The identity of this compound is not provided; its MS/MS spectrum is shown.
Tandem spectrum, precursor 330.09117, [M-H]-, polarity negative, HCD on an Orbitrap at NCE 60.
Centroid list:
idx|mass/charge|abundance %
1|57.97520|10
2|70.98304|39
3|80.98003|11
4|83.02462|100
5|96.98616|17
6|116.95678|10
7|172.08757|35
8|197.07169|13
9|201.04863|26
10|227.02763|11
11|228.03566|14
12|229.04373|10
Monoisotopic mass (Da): 331.0991
Identify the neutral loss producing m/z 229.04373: C4H7NO2
Molecular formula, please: C16H17N3O3S
Predicted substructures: amide; methoxy; benzene ring; thiazole
Propose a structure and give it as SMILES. COc1cccc2c1N(C(=O)c1csc(NC(C)=O)n1)CCC2
